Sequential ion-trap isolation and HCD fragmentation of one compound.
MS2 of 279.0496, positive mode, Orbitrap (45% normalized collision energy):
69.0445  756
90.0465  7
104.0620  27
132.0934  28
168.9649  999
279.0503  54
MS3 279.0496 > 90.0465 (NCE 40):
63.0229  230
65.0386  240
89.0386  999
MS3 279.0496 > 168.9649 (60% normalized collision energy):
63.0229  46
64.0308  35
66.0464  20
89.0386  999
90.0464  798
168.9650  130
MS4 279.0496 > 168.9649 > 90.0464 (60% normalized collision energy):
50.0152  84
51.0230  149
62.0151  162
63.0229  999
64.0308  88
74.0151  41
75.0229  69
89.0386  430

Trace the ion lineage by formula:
C13H16BrN2+ -(C6H10BrN2)-> C7H6+
C13H16BrN2+ -(C6H10N2)-> C7H6Br+ -(Br)-> C7H6+
adduct	[M+H]+
formula	C13H15BrN2
smiles	Brc1ccc(CCCCn2ccnc2)cc1
name	Heme Oxygenase-1-IN-1
